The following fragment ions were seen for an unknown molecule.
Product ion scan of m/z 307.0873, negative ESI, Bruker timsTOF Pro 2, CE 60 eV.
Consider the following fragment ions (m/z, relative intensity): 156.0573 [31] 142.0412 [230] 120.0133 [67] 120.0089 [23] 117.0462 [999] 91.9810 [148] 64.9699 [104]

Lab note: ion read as [M-H]-, so M = 307.0873 + 1.0073 = 308.0946 Da.
Against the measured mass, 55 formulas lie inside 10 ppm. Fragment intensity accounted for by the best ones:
C13H16N4O3S +0.9 ppm, 100%
C11H18FN2O5P +2.7 ppm, 94%
C11H21N2O4PS -4.5 ppm, 100%
C14H17N2O4P +6.4 ppm, 94%
C19H17O2P -6.6 ppm, 92%
Rather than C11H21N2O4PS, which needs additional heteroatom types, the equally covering C13H16N4O3S is selected (+0.9 ppm, RDBE 8).
Explained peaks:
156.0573 C9H6N3-, loss of C4H9NO3S
142.0412 C8H4N3-, loss of C5H11NO3S
120.0133 C3H6NO2S-, loss of C10H9N3O
117.0462 C7H5N2-, loss of C6H10N2O3S
91.9810 CH2NO2S-, loss of C12H13N3O
64.9699 HO2S-, loss of C13H14N4O
Pretty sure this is O=C(NCCN1CCCS1(=O)=O)c1n[nH]c2ccccc12 - formula checks out as C13H16N4O3S.
